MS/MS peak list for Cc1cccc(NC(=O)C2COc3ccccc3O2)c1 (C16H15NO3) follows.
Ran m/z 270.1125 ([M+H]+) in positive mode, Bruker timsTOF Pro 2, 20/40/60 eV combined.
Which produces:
Dominant (above 30% of base peak)	135.045 [C8H7O2+], 108.081 [C7H10N+]
Intermediate (5-30%)	162.092 [C10H12NO+], 93.058 [C6H7N+], 270.113 [C16H16NO3+], 91.054 [C7H7+], 77.039 [C6H5+], 107.049 [C7H7O+], 120.081 [C8H10N+], 79.054 [C6H7+], 81.034 [C5H5O+]
Minor (below 5%)	106.066 [C7H8N+], 144.081 [C10H10N+], 109.029 [C6H5O2+], 118.065 [C8H8N+], 121.029 [C7H5O2+]
CCS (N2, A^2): 160.7
